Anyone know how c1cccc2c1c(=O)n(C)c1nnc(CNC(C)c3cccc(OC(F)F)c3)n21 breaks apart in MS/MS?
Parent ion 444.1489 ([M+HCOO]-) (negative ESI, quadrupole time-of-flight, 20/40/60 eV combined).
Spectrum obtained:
ABUNDANT, above 30% of base peak	129.0448; 185.0465 [C9H5N4O-]; 329.1167; 341.1391; 444.1512
LESS ABUNDANT, 5-30%	84.0442; 130.0662 [C9H8N-]; 157.0401; 159.0692; 243.1508; 306.0737; 327.1223; 341.1322
CCS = 195.3
